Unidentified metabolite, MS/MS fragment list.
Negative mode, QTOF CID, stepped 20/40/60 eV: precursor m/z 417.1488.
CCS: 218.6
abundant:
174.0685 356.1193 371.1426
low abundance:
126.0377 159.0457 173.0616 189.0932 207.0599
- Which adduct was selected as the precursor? [M+HCOO]-
- Which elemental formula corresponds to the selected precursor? C21H25N2O5S-
- What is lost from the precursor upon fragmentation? CH2O2 (formic acid from the adduct) to 371.1426
- Composition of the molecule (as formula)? C20H24N2O3S
- Hydrogen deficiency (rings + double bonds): 10
- List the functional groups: amide; methoxy; benzene ring; thiazole
- Assigned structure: COc1ccc2c(c1)C1(CCO2)CC1C(=O)NCc1nc(C(C)C)cs1
